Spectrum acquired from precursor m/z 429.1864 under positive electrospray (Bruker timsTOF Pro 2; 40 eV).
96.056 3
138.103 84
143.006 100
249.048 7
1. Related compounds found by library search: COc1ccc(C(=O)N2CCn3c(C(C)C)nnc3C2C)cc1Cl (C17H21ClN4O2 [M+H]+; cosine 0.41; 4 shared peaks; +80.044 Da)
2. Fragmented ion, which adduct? [M+H]+
3. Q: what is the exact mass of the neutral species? 428.1779
4. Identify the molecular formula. C23H26ClFN4O
5. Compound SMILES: CC(NCc1ccc(OCc2c(F)cccc2Cl)cc1)c1nnc2n1CCCCC2
